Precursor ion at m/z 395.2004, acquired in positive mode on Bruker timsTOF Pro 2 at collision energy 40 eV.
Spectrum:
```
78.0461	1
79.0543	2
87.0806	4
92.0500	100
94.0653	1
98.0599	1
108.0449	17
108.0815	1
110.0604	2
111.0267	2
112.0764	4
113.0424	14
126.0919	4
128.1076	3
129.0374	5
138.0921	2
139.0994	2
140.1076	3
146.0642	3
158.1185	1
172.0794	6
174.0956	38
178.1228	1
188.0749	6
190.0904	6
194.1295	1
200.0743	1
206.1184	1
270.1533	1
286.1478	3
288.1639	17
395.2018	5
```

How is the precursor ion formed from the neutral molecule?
[M+H]+
What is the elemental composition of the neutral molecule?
C20H30N2O4S
Top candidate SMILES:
CCC(C)(CO)C(=O)N1CCOC2(CCS(=O)(=Nc3ccccc3)CC2)C1
